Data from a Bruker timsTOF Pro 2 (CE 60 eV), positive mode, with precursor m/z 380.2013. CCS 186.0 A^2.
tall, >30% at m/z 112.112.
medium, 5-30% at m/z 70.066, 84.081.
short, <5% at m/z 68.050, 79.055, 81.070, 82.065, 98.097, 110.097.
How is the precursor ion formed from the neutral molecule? [M+H]+
Suggest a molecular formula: C19H29N3O3S
Which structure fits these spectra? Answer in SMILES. C1CCCN(C)C1CN1CCN(S(=O)(=O)c2cccc3c2OCC3)CC1
